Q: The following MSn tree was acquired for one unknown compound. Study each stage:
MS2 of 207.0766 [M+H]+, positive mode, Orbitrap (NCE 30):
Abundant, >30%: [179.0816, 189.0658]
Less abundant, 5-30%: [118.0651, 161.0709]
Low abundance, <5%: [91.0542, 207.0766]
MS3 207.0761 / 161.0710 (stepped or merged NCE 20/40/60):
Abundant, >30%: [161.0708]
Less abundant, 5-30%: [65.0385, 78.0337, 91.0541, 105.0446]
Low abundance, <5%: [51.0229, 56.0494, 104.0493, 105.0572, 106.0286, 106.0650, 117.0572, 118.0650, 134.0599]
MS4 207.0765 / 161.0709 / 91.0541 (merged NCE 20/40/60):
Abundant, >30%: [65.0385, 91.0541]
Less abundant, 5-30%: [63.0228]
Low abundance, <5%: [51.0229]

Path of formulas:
C10H11N2O3+, minus CH2O2 gives C9H9N2O+
{"formula": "C10H10N2O3", "smiles": "O=C(O)c1cccc(N2CCNC2=O)c1"}
